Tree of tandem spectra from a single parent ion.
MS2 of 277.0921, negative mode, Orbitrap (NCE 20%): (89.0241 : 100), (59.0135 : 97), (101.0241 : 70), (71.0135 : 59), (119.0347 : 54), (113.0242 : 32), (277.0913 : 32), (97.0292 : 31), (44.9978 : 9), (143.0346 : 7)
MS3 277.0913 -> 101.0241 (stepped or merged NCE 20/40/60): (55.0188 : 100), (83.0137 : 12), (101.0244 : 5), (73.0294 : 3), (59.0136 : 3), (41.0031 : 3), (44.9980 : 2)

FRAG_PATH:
C11H17O8- -(C7H12O5)-> C4H5O3-
- How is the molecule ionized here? [M-H]-
- Chemical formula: C11H18O8
- Proposed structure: C1(O)C(O)C(CO)OC(OCCC(=C)C(=O)O)C1O
- Which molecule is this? Securiterpenoside
